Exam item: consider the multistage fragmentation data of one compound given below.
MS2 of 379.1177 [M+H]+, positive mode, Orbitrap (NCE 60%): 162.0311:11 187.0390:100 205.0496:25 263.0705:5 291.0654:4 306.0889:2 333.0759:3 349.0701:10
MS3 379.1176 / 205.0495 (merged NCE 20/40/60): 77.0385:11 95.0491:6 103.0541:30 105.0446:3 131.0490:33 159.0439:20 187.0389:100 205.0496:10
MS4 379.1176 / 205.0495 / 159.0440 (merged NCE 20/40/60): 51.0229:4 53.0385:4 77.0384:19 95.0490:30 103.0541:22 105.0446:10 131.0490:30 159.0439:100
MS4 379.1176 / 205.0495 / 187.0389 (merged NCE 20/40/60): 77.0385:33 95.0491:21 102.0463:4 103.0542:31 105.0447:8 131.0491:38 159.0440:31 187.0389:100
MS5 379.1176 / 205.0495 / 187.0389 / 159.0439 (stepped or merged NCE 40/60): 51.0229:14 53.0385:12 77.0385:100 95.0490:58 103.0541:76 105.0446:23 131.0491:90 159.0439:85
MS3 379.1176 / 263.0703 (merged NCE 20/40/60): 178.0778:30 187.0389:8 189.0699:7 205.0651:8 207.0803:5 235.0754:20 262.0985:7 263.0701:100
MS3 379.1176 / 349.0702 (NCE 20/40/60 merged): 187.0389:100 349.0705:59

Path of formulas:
C22H19O6+, minus C5H8O3 gives C17H11O3+
C22H19O6+, minus C2H6 gives C20H13O6+
- Formula: C22H18O6
- Name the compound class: Isoflavonoids
- State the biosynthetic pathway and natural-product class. Shikimates and Phenylpropanoids; Isoflavonoids; Isoflavones
- Known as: Jamaicin
- Identify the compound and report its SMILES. COc1cc2c(cc1-c1coc3c4c(ccc3c1=O)OC(C)(C)C=C4)OCO2
- Family-level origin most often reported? Fabaceae
